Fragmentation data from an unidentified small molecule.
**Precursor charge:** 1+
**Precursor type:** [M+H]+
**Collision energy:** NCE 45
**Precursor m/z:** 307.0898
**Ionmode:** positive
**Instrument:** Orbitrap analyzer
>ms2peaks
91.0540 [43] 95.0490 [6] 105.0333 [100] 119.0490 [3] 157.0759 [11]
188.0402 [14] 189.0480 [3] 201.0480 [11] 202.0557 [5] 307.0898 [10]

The [M+H]+ assignment implies a neutral mass of 307.0898 - 1.0073 = 306.0825 Da.
Formula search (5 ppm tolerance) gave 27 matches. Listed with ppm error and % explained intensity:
C10H10N8O4 +0.1 ppm, 100%
C18H14N2OS -0.5 ppm, 100%
C8H12F2N8OS +0.8 ppm, 100%
Fragment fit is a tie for C18H14N2OS and C10H10N8O4. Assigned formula C18H14N2OS (-0.5 ppm, RDBE 13).
Product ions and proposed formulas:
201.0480 C11H9N2S+, loss of C7H6O
188.0402 C10H8N2S+, loss of C8H7O
157.0759 C10H9N2+, loss of C8H6OS
105.0333 C7H5O+, loss of C11H10N2S; benzoyl
91.0540 C7H7+, loss of C11H8N2OS
Compound: O=C(CSc1ccc(-c2ccccc2)nn1)c1ccccc1; Formula: C18H14N2OS
